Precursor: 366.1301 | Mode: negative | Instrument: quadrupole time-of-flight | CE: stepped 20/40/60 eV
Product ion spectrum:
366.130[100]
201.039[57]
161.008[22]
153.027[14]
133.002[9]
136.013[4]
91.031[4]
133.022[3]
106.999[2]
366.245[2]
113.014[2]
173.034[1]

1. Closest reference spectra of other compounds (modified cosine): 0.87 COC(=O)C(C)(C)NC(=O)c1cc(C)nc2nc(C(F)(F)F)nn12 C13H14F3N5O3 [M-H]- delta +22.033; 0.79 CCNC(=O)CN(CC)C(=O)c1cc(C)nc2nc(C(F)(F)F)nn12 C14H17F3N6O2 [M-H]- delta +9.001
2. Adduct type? [M-H]-
3. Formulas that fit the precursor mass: C15H16F3N7O (+1.5 ppm), C22H19F2NO2 (-2.7 ppm), C15H24F2NO5P (+3.7 ppm), C12H25N5O4S2 (+7.0 ppm), C16H21F4NO4 (-9.0 ppm); 88 CHNOPSFCl formulas within 10 ppm
4. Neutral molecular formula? C15H16F3N7O
5. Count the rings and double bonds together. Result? 10
6. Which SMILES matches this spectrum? Cc1cc(C(=O)NCCCc2cnn(C)c2)n2nc(C(F)(F)F)nc2n1
